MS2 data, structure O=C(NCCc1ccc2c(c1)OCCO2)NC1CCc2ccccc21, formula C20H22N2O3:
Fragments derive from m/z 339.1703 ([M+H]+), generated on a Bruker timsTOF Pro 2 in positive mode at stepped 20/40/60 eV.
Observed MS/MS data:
91.054/27 C7H7+; 107.049/3 C7H7O+; 115.055/19 C9H7+; 117.070/79 C9H9+; 119.050/6 C8H7O+; 163.076/100 C10H11O2+; 180.102/25 C10H14NO2+; 206.082/10 C11H12NO3+; 223.108/16 C11H15N2O3+; 339.170/7 C20H23N2O3+
CCS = 176.9
